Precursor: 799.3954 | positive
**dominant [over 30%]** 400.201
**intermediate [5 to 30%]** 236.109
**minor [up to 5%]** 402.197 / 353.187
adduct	[2M+H]+
formula	C25H25N3O2
fragments	400.201 C25H26N3O2+; 236.109 C16H14NO+
rdbe	15
smiles	COc1ccc(-c2[nH]c3ccccc3c2CCC(=O)NC(C)c2ccncc2)cc1
instrument	Bruker timsTOF Pro 2
collision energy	40 eV
ccs	268.3
